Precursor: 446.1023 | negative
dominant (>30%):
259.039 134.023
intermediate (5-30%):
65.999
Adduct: [M-H]-
Formula: C23H18ClN5O3
Fragments: 259.039 C12H8ClN4O-
Groups: amide, benzene ring, furan, pyrazole, pyrimidine, aryl chloride
Smiles: O=C(NCCn1ncc2c(=O)n(Cc3cccc(Cl)c3)cnc21)c1cc2ccccc2o1
Instrument: Orbitrap ID-X, MSn scans merged into one pseudo-MS2
Collision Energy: merged NCE 20/30/40/60
